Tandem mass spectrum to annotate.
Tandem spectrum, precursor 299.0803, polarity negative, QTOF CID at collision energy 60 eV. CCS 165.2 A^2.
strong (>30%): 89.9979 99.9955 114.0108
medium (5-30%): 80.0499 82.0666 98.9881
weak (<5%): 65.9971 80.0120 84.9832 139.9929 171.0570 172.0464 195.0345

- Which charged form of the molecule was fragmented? [M-H]-
- exact_mass_neutral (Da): 300.0877
- Formula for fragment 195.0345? C9H8ClN2O-
- what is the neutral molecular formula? C13H17ClN2O4
- Total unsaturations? 6
- Identify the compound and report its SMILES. COCC1(C(=O)O)CCCN1C(=O)c1cc(Cl)cn1C
